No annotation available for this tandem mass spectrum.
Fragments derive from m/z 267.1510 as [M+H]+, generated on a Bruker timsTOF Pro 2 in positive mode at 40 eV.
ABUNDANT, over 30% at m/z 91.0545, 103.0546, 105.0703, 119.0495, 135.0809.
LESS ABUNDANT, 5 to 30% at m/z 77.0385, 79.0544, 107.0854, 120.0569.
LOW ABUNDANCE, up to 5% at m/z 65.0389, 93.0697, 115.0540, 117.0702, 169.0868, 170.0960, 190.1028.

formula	C14H19FN2O2
smiles	COCc1ccc(CN2CC(F)CC2C(N)=O)cc1
